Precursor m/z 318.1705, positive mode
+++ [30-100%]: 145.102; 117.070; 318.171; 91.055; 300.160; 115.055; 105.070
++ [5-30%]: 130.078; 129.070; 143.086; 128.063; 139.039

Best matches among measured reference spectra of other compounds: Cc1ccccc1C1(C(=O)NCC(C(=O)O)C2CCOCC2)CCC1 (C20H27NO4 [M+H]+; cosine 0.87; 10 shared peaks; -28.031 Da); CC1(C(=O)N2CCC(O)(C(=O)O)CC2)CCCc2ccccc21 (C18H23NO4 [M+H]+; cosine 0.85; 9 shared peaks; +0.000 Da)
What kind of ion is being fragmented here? [M+H]+
Candidate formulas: C18H23NO4 (+1.6 ppm), C9H22F3N7S (+7.2 ppm), C13H21F2N5O2 (-9.8 ppm); 26 CHNOPSFCl formulas within 10 ppm
Assigned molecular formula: C18H23NO4
Can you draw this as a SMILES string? C1(C(=O)NC2CC(C)(c3ccccc3)C2)=CC(O)C(O)C(O)C1
Compound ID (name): (3R,4S,5R)-3,4,5-trihydroxy-N-(3-methyl-3-phenylcyclobutyl)cyclohex-1-ene-1-carboxamide
Which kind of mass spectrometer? Bruker timsTOF Pro 2
CE: stepped 20/40/60 eV
CCS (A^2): 187.9
